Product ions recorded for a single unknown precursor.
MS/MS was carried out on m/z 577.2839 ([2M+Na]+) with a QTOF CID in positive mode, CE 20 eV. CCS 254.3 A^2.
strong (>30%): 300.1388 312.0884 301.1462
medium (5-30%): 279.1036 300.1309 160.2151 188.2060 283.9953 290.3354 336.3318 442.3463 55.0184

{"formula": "C16H20FNO2", "smiles": "Cc1cc2c(cc1C)C(C(=O)NC1CC(C)(F)C1)CO2"}
